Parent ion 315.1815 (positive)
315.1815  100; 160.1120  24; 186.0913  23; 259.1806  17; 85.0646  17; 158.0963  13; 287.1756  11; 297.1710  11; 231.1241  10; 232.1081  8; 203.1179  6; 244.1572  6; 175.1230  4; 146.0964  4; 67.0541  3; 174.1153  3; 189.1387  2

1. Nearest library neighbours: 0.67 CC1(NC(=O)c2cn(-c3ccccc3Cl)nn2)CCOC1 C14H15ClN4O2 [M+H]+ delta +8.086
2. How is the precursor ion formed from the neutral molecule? [M+H]+
3. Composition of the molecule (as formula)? C17H22N4O2
4. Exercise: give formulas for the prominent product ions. 297.1710 C17H21N4O+, 231.1241 C12H15N4O+, 85.0646 C5H9O+
5. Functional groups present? amide, benzene ring
6. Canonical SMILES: Cc1cccc(C)c1-n1nnc(C(=O)NCC2CCCO2)c1C
7. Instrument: Orbitrap ID-X
8. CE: NCE 20
